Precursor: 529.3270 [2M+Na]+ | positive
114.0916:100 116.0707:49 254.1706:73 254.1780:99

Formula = C14H23NO3
Name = propan-2-yl 2-({bicyclo[2.2.2]octan-2-yl}formamido)acetate
Smiles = CC(C)OC(=O)CNC(=O)C1CC2CCC1CC2
Instrument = Bruker timsTOF Pro 2
Collision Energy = stepped 20/40/60 eV
Ccs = 229.5
